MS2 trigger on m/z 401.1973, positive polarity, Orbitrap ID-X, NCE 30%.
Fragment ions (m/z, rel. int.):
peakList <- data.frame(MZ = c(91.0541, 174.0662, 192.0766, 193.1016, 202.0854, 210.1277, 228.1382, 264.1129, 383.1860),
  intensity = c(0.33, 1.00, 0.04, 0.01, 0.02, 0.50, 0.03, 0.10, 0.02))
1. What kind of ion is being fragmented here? [M+H]+
2. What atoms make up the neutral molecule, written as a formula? C24H24N4O2
3. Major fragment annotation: 264.1129 C16H14N3O+; 210.1277 C15H16N+; 174.0662 C9H8N3O+; 91.0541 C7H7+
4. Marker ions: 91.0541 = benzyl/tropylium
5. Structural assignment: n1c(CCC(=O)N(Cc2ccccc2)CC(O)c2ccccc2)[nH]c2cccnc12
